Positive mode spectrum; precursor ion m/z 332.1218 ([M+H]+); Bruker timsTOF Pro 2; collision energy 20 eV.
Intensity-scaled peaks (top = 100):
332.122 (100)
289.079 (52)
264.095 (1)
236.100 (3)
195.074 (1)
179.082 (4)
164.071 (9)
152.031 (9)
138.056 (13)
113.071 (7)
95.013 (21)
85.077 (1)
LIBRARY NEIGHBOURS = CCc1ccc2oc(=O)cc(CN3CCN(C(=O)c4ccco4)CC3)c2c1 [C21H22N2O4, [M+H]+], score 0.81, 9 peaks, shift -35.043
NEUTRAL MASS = 331.1132
FORMULA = C17H15F2N3O2
PRECURSOR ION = C17H16F2N3O2+
FRAGMENTS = 289.079 C15H11F2N2O2+; 164.071 C9H10NO2+; 152.031 C8H4F2N+; 138.056 C7H8NO2+; 95.013 C5H3O2+
RDBE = 11
NAME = 2,4-difluoro-5-{[4-(furan-2-carbonyl)piperazin-1-yl]methyl}benzonitrile
SMILES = N#Cc1cc(CN2CCN(C(=O)c3ccco3)CC2)c(F)cc1F
